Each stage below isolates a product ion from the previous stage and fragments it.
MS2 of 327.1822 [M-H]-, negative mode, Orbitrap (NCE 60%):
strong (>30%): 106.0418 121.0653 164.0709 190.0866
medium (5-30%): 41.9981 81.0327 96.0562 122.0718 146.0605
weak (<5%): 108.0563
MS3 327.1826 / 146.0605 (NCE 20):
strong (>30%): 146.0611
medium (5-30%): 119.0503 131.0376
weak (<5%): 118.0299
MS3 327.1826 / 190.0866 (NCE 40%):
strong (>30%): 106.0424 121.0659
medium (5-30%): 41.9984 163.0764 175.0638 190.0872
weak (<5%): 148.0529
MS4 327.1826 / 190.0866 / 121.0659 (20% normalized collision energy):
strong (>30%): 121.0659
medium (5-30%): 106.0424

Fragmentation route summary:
C18H23N4O2-, minus C9H15N3O gives C9H8NO-
C18H23N4O2-, minus C7H11N3 gives C11H12NO2-, minus C3H3NO gives C8H9O-
Formula	C18H24N4O2
Smiles	CCc1ccc(O)c(C(=O)NC2CCN(c3nccn3C)CC2)c1
